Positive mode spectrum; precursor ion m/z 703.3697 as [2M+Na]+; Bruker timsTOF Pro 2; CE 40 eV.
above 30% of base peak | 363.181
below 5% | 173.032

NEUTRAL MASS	340.1899
PRECURSOR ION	C38H48N8NaO4+
FORMULA	C19H24N4O2
RDBE	10
GROUPS	amide; pyridine
SMILES	C(NC(=O)c1nc(C)c(C)[nH]c1=O)(c1cccnc1)C1CCCCC1
